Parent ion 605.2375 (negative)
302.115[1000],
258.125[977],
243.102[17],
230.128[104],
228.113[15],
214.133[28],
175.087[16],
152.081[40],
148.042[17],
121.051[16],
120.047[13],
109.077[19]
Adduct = [2M-H]-
Neutral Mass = 303.1219
Formula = C15H17N3O4
Fragments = 302.115 C15H16N3O4-; 258.125 C14H16N3O2-; 230.128 C13H16N3O-; 152.081 C7H10N3O-
Name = 5-(3-ethyl-1-methyl-1H-pyrazole-4-carbonyl)-4H,5H,6H,7H-furo[3,2-c]pyridine-4-carboxylic acid
Smiles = c12ccoc1CCN(C(=O)c1cn(C)nc1CC)C2C(=O)O
Instrument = Bruker timsTOF Pro 2
Collision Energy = stepped 20/40/60 eV
Ccs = 241.1
